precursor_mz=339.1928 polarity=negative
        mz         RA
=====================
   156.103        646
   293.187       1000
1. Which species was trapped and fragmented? [M+HCOO]-
2. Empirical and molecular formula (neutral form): C16H26N2O3
3. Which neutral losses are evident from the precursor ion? CH2O2 (formic acid from the adduct) to 293.187
4. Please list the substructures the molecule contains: amide
5. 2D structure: CCc1noc(CC)c1CNC(=O)C1CCCOC1CC
6. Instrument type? Bruker timsTOF Pro 2
7. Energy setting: 20/40/60 eV combined
8. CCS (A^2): 192.7
